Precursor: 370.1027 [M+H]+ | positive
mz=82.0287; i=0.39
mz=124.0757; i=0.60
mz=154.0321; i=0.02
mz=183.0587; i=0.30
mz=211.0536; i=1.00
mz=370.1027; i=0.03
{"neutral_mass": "369.0959", "formula": "C16H17F2N3O3S", "fragments": "211.0536 C9H11N2O2S+; 183.0587 C8H11N2OS+; 124.0757 C7H10NO+", "rdbe": "9", "class": "Anilides", "smiles": "CCCc1cc(=O)[nH]c(SCC(=O)Nc2ccc(OC(F)F)cc2)n1", "name": "MMP-9-IN-1", "instrument": "Orbitrap ID-X", "collision_energy": "merged NCE 20/30/60"}
